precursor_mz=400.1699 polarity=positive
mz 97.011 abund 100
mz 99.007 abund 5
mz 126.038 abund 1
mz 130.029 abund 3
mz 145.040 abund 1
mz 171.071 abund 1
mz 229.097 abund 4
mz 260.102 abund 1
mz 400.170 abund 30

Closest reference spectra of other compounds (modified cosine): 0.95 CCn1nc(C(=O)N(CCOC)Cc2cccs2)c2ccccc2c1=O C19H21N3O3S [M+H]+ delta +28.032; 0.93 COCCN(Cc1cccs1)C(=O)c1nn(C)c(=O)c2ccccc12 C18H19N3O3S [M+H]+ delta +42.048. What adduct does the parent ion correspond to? [M+H]+. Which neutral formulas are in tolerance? C13H24ClF6N5 (+0.5 ppm), C21H25N3O3S (+2.4 ppm), C15H30FN3O4S2 (-8.9 ppm); 107 CHNOPSFCl formulas within 10 ppm. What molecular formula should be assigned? C21H25N3O3S. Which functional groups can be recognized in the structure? amide; methoxy; benzene ring; thiophene. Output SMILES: COCCN(Cc1cccs1)C(=O)c1nn(CC(C)C)c(=O)c2ccccc12. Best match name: N-(2-methoxyethyl)-3-(2-methylpropyl)-4-oxo-N-[(thiophen-2-yl)methyl]-3,4-dihydrophthalazine-1-carboxamide. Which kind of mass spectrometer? Bruker timsTOF Pro 2. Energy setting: 20/40/60 eV combined. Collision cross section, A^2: 191.2.
